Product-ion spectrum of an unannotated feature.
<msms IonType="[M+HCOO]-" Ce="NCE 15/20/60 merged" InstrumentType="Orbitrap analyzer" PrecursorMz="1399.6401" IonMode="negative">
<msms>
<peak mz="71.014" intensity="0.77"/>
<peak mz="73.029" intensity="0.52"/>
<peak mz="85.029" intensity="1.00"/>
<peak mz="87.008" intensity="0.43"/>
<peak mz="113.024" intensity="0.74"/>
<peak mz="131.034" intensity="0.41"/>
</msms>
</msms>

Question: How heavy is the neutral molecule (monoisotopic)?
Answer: 1354.6405
Question: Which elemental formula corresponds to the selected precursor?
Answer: C64H103O33-
Question: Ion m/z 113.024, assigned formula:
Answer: C5H5O3-
Question: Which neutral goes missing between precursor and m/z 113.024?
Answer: C59H98O30
Question: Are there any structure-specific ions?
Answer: 113.024 = hexuronic-acid or hexose ring fragment
Question: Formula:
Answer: C63H102O31
Question: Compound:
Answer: Mi-saponin B
Question: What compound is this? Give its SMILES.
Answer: CC1OC(OC2C(O)COC(OC3C(C)OC(OC4C(OC(=O)C56CCC(C)(C)CC5C5=CCC7C8(C)CC(O)C(OC9OC(CO)C(O)C(O)C9O)C(C)(CO)C8C(O)CC7(C)C5(C)CC6)OCC(O)C4O)C(O)C3OC3OCC(O)(CO)C3O)C2O)C(O)C(O)C1O
